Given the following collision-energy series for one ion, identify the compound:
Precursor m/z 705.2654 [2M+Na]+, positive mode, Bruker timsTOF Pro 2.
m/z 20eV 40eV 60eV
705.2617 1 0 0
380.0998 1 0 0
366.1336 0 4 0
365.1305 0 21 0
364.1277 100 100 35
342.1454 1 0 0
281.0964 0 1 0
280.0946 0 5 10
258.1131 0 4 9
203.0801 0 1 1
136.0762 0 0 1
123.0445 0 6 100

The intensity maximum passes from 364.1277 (C18H19N3NaO4+) at low energy to 123.0445 (C7H7O2+) at high energy.
Question: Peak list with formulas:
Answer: 364.1277 C18H19N3NaO4+, 280.0946 C15H15NNaO3+, 123.0445 C7H7O2+
Question: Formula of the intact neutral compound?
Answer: C18H19N3O4
Question: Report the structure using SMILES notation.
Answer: C(=O)(NC(c1noc(C)n1)c1ccccc1OC)c1cc(C)oc1C
